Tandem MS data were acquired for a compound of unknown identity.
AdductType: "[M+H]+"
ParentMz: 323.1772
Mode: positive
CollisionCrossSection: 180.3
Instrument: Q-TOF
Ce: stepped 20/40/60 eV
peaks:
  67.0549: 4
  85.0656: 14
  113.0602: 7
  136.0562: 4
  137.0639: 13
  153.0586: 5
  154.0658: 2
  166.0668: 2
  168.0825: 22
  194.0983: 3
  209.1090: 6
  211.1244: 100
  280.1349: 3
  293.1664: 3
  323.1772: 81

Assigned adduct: [M+H]+. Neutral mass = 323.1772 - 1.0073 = 322.1699 Da.
Formula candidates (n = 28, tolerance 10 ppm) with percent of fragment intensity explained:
C17H23FN2O3 +2.0 ppm, 89%
C11H24FN6O2P +5.2 ppm, 82%
C10H20F2N8O2 +6.8 ppm, 84%
C12H26N4O4S +7.6 ppm, 84%
Consensus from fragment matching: C17H23FN2O3 (+2.0 ppm error, RDBE 7).
Explained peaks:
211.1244 C11H16FN2O+, loss of C6H8O2
168.0825 C9H11FNO+, loss of C8H13NO2
137.0639 C8H8FN+, loss of C9H16NO3
113.0602 C6H9O2+, loss of C11H15FN2O
85.0656 C5H9O+, loss of C12H15FN2O2
Candidate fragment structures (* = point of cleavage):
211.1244 *N1CCN(c2ccc(F)c(OC)c2)CC1
113.0602 *C(=O)C1CCCOC1
85.0656 *C1CCCOC1
Our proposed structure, COc1cc(N2CCN(C(=O)C3CCCOC3)CC2)ccc1F, matches the formula C17H23FN2O3.
